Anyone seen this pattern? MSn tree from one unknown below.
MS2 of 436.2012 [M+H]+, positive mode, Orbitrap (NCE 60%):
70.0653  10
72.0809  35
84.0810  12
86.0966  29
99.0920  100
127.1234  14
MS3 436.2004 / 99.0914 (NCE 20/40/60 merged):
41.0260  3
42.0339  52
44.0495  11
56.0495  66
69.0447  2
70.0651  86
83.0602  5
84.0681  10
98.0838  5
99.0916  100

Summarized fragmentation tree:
C20H30N5O4S+, minus C15H19N3O4S gives C5H11N2+
formula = C20H29N5O4S
name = 1-({2-METHYL-5-[4-(PYRROLIDINE-1-CARBONYL)-1H-PYRAZOL-5-YL]FURAN-3-YL}SULFONYL)-4-PROPYLPIPERAZINE
smiles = CCCN1CCN(S(=O)(=O)c2cc(-c3[nH]ncc3C(=O)N3CCCC3)oc2C)CC1
